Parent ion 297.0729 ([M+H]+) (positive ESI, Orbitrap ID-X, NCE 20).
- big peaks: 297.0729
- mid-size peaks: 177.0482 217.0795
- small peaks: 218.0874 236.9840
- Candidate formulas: C11H10F2N6S (+0.2 ppm), C13H16N2O2S2 (+1.0 ppm), C11H18FO4PS (+3.0 ppm), C8H8F4N6O2 (+3.8 ppm), C10H14F2N2O4S (+4.7 ppm); 31 CHNOPSFCl formulas within 5 ppm
- What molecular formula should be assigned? C13H16N2O2S2
- Identify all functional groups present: sulfone, benzene ring, pyrrolidine, thiazole
- Proposed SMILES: Cc1cccc2nc(N3CCC(S(C)(=O)=O)C3)sc12
